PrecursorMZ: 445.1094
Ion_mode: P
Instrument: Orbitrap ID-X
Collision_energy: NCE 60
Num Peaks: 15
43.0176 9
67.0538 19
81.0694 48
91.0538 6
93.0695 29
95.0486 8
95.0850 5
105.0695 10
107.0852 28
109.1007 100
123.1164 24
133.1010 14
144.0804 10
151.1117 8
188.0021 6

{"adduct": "[M+H]+", "formula": "C20H26Cl2N2O3S", "smiles": "CC1(C)C2CCC1(CS(=O)(=O)N1CCN(c3cc(Cl)ccc3Cl)CC1)C(=O)C2"}
